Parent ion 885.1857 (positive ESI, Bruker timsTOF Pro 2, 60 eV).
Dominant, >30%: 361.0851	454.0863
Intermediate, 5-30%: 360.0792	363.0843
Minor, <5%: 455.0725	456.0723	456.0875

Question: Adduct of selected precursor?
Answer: [2M+Na]+
Question: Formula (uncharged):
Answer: C20H21N3O4S2
Question: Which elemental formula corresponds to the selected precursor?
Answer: C40H42N6NaO8S4+
